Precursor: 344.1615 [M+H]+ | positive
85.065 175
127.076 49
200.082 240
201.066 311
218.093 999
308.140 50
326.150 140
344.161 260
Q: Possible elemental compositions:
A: C18H21N3O4 (+3.0 ppm), C13H27FNO6P (-5.2 ppm), C15H31ClFNS2 (-8.2 ppm), C12H26ClN3O6 (+9.4 ppm); 50 CHNOPSFCl formulas within 10 ppm
Q: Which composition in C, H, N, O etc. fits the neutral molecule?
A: C18H21N3O4
Q: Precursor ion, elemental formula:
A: C18H22N3O4+
Q: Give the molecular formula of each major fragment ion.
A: 218.093 C11H12N3O2+, 201.066 C11H9N2O2+, 200.082 C11H10N3O+
Q: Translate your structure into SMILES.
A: O=C(CC1CCCCO1)NCc1cccc(-n2ccc(C(=O)O)n2)c1
Q: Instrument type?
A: Bruker timsTOF Pro 2
Q: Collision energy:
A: 20 eV
Q: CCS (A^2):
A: 177.8
